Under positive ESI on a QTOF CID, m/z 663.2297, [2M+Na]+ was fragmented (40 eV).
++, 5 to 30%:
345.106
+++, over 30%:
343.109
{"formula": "C16H20N2O3S"}
